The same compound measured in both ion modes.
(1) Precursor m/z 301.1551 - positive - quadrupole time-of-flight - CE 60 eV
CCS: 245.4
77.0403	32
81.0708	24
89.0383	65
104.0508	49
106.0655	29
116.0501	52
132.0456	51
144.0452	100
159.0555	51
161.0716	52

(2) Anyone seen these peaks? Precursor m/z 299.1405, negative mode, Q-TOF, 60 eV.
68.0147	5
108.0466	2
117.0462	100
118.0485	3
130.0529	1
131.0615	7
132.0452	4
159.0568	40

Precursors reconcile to 300.1478 from 301.1551 as [M+H]+, 300.1478 from 299.1405 as [M-H]-.
formula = C17H20N2O3
fragments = from the [M+H]+ precursor, 161.0716 C9H9N2O+; 159.0555 C9H7N2O+; 144.0452 C9H6NO+; 132.0456 C8H6NO+; 116.0501 C8H6N+
smiles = O=C(CC1(O)CCCCC1)Nc1cccc(-c2ncco2)c1
